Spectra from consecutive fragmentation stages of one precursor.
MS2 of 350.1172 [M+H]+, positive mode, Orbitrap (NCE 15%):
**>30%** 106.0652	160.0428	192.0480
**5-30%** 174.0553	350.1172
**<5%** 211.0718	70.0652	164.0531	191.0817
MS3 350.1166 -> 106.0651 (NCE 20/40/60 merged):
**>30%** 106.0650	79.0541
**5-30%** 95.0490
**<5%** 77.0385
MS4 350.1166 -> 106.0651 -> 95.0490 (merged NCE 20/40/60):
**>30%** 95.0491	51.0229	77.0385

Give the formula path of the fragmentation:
C16H20N3O4S+ -(C9H12N2O4S)-> C7H8N+
Composition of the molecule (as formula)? C16H19N3O4S. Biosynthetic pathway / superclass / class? Amino acids and Peptides > β-lactams. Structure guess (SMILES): CC1(C)SC2C(NC(=O)C(N)c3ccccc3)C(=O)N2C1C(=O)O. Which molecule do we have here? Ampicillin.
